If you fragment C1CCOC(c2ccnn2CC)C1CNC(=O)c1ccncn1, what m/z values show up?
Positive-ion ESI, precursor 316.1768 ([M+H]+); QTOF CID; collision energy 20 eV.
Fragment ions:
193.134, 1.00 | 316.178, 0.67 | 181.134, 0.59 | 136.051, 0.10 | 97.067, 0.05
298.167, 0.04
